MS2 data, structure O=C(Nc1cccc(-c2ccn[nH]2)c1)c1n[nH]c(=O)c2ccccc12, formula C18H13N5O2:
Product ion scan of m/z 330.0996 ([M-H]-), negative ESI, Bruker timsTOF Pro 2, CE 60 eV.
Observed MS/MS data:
**abundant [over 30%]** 145.0406 [C8H5N2O-]
**less abundant [5 to 30%]** 127.0286, 117.0473 [C7H5N2-], 117.0340, 102.0354 [C7H4N-]
**low abundance [up to 5%]** 184.0527 [C10H6N3O-], 141.0462 [C9H5N2-], 114.0343
CCS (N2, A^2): 183.4
